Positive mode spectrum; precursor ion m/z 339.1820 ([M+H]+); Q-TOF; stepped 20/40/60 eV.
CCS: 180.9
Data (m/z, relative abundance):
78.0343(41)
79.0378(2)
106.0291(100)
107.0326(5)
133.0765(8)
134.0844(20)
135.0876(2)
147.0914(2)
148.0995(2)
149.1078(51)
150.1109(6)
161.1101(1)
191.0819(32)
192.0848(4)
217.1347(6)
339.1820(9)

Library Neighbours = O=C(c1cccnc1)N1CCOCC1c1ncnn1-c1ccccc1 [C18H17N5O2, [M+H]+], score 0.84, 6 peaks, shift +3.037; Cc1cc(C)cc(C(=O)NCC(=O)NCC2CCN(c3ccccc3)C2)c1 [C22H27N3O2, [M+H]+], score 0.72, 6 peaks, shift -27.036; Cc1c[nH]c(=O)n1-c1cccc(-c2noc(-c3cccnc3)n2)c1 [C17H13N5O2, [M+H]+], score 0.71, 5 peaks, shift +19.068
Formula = C19H22N4O2
Precursor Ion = C19H23N4O2+
Fragments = 217.1347 C13H17N2O+; 191.0819 C10H11N2O2+; 149.1078 C9H13N2+; 134.0844 C8H10N2+; 133.0765 C8H9N2+; 106.0291 C6H4NO+; 78.0343 C5H4N+
Smiles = CN1CCN(C(=O)CCCNC(=O)c2cccnc2)c2ccccc21
Name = N-[4-(4-methyl-1,2,3,4-tetrahydroquinoxalin-1-yl)-4-oxobutyl]pyridine-3-carboxamide
